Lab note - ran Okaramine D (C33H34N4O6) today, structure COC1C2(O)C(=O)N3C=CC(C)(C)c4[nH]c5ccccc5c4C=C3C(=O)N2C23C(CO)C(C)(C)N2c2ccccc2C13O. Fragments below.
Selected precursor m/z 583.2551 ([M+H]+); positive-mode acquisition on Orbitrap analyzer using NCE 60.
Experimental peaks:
**>30%** 221.1074 [C15H13N2+], 170.0965 [C12H12N+], 186.0913 [C12H12NO+], 158.0963 [C11H12N+], 194.0964 [C14H12N+], 198.0912 [C13H12NO+], 206.0838 [C14H10N2+], 223.1230 [C15H15N2+], 130.0651 [C9H8N+], 181.0888 [C13H11N+], 196.1120 [C14H14N+], 334.1182 [C19H16N3O3+], 185.0710 [C11H9N2O+], 249.1019 [C16H13N2O+], 182.0966 [C13H12N+]
**5-30%** 144.0807 [C10H10N+]
